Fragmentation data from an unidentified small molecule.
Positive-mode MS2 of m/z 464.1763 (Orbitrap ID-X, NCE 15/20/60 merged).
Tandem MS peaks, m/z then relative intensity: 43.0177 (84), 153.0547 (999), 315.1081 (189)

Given [M+NH4]+, one obtains M = 464.1763 - 18.0338 = 446.1425 Da.
Within 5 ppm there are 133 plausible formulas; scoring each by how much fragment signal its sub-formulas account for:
C15H22F4N4O7 0.0 ppm, 100%
C19H26O12 +0.1 ppm, 100%
C22H29Cl2FO4 -0.5 ppm, 100%
C13H19FN10O7 +0.6 ppm, 100%
Parsimony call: C19H26O12 (+0.1 ppm, RDBE 7) beats C15H22F4N4O7, which covers the fragments equally but needs more heteroatom kinds.
Annotated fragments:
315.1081 C14H19O8+, loss of C5H11NO4
153.0547 C8H9O3+, loss of C11H21NO9
43.0177 C2H3O+, loss of C17H27NO11
Fragment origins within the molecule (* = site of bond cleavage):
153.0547 *Oc1ccc(C(C)=O)cc1O
Taken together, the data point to CC(=O)c1ccc(OC2OCC(O)C(O)C2OC2(CO)OC(CO)C(O)C2O)c(O)c1 (C19H26O12).
Assigned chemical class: Carbohydrates and carbohydrate conjugates
